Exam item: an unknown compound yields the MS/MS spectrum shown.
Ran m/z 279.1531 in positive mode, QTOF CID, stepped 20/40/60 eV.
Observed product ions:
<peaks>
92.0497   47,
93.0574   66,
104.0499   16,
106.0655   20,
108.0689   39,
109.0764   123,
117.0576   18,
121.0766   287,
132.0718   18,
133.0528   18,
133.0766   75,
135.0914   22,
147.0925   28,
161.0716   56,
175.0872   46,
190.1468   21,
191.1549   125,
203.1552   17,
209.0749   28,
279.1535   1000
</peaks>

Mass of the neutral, [M+H]+ basis: 279.1531 - 1.0073 = 278.1458 Da
10 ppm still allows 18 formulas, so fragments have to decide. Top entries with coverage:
C15H22N2OS +1.9 ppm, 98%
C10H17F3N6 -3.1 ppm, 70%
C8H19FN8S +7.5 ppm, 71%
C15H19FN2O2 +9.9 ppm, 94%
Top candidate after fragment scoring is C15H22N2OS at +1.9 ppm with RDBE 6.
Key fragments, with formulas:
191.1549 C12H19N2+, loss of C3H4OS
175.0872 C10H11N2O+, loss of C5H12S
161.0716 C9H9N2O+, loss of C6H14S
133.0766 C8H9N2+, loss of C7H14OS
121.0766 C7H9N2+, loss of C8H14OS
108.0689 C6H8N2+, loss of C9H15OS
93.0574 C6H7N+, loss of C9H16NOS
92.0497 C6H6N+, loss of C9H17NOS
What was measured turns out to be CSCC(=O)Nc1cccc(N2CCCCCC2)c1, i.e. C15H22N2OS.
